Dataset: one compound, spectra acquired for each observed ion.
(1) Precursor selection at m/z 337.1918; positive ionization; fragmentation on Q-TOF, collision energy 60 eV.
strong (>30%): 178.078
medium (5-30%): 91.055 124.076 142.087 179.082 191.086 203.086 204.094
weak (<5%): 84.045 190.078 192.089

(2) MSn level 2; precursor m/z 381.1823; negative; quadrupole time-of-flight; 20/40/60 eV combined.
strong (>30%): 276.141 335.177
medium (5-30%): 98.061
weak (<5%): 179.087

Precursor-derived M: 336.1845 from 337.1918 as [M+H]+; 336.1841 from 381.1823 as [M+HCOO]-.
Elemental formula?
C21H24N2O2
MS2 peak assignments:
from the [M+H]+ precursor, 204.094 C16H12+, 191.086 C15H11+, 178.078 C14H10+, 142.087 C7H12NO2+, 91.055 C7H7+
Structure, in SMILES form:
c12ccccc1C1c3ccccc3C2CC1CNC(=O)CC(O)CN
